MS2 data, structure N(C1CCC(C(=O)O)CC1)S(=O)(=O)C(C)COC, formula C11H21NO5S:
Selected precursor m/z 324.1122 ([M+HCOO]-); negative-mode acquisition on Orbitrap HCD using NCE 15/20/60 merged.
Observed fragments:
# intense, >30%
278.107 [C11H20NO5S-]
# moderate, 5-30%
63.962 [O2S-]; 79.981 [H2NO2S-]; 142.088 [C7H12NO2-]; 152.039 [C4H10NO3S-]
# faint, <5%
64.970 [HO2S-]; 162.060 [C6H12NO2S-]; 246.080 [C10H16NO4S-]
